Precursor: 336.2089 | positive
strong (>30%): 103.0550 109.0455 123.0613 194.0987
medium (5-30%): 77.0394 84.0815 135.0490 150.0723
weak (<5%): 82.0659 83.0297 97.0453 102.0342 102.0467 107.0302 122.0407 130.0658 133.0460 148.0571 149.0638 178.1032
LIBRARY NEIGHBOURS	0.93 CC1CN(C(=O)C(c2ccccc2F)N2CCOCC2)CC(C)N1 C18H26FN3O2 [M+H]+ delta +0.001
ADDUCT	[M+H]+
FORMULA	C18H26FN3O2
DIAGNOSTIC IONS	109.0455 = fluorobenzyl, 84.0815 = tetrahydropyridinium (piperidine type)
GROUPS	amide, secondary amine, tertiary amine, benzene ring, piperidine, morpholine, aryl fluoride
SMILES	CNC1CCCN(C(=O)C(c2ccccc2F)N2CCOCC2)C1
INSTRUMENT	Bruker timsTOF Pro 2
COLLISION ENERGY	60 eV
CCS	175.3
